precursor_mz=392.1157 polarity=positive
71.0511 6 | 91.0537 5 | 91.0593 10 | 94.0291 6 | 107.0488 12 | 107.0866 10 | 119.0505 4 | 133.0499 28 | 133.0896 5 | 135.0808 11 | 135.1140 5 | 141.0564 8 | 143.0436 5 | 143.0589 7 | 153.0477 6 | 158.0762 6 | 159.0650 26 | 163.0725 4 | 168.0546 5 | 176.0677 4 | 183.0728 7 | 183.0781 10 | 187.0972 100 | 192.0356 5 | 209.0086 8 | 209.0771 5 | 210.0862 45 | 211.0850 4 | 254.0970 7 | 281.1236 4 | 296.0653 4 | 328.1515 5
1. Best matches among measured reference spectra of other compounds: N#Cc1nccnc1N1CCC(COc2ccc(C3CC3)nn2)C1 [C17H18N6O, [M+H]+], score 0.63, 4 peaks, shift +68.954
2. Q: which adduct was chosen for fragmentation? [M+Na]+
3. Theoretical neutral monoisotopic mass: 369.1259
4. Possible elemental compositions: C18H19N5O2S (+1.4 ppm), C15H23ClF3N3S (+3.1 ppm), C10H24ClN9S2 (-5.4 ppm); 95 CHNOPSFCl formulas within 10 ppm
5. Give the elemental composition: C18H19N5O2S
6. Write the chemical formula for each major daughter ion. 187.0972 C10H11N4+; 133.0499 C6H5N4+; 91.0593 C4H11S+
7. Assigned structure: N#Cc1ccc(N2CCCC(S(=O)(=O)N3CCc4ccccc43)C2)nn1
8. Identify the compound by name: 6-[3-(2,3-dihydro-1H-indole-1-sulfonyl)piperidin-1-yl]pyridazine-3-carbonitrile
9. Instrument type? Bruker timsTOF Pro 2
10. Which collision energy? 40 eV
11. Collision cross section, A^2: 191.7
